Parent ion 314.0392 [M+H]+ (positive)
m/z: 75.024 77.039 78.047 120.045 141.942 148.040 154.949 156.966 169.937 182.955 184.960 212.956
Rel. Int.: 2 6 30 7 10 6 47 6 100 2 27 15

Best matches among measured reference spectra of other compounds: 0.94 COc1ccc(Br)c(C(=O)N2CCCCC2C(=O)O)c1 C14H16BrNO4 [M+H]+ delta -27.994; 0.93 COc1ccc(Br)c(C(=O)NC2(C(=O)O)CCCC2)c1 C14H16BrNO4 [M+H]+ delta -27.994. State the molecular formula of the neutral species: C13H16BrNO3. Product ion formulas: 212.956 C8H6BrO2+; 184.960 C7H6BrO+; 169.937 C6H3BrO+; 154.949 C6H4Br+; 148.040 C8H6NO2+; 141.942 C5H3Br+; 120.045 C7H6NO+; 78.047 C6H6+. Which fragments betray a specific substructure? 77.039 = phenyl. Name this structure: 1-(2-bromo-5-methoxybenzoyl)-3-ethoxyazetidine. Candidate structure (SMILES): CCOC1CN(C(=O)c2cc(OC)ccc2Br)C1. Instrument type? Bruker timsTOF Pro 2. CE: 60 eV. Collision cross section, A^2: 161.5.
